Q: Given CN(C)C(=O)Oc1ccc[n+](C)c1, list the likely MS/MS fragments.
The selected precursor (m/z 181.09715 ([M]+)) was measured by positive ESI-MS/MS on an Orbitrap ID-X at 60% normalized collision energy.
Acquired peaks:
44.04926=27
56.01277=33
72.04393=999
81.05685=106
109.05177=76
124.07520=33
